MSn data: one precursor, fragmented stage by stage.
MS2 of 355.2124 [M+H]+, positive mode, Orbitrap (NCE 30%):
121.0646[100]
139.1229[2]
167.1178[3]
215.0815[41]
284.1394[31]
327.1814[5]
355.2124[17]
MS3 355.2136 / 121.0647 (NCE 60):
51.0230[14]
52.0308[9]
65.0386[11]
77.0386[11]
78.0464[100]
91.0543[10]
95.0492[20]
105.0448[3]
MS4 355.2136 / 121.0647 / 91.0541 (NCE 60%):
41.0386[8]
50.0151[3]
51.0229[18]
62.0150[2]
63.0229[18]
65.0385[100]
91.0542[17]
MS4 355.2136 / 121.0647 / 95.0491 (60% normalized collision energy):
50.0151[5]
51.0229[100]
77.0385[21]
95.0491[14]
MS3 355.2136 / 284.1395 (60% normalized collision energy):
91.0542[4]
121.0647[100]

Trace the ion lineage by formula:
C20H27N4O2+, minus C12H18N4O gives C8H9O+, minus CH2O gives C7H7+
C20H27N4O2+, minus C12H18N4O gives C8H9O+, minus C2H2 gives C6H7O+
C20H27N4O2+, minus C4H9N gives C16H18N3O2+
- Which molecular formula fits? C20H26N4O2
- Please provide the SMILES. COc1ccc(Cn2cc(C(=O)N3CCC(N4CCCC4)C3)cn2)cc1
